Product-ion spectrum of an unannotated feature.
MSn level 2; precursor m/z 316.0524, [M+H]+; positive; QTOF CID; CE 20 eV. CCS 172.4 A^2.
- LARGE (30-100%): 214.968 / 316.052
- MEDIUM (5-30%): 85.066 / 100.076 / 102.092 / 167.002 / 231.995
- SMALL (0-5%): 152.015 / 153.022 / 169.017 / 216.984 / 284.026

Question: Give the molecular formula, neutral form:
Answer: C12H14ClN3O3S
Question: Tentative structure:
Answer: C=CC(COC)NS(=O)(=O)c1c[nH]c2ncc(Cl)cc12
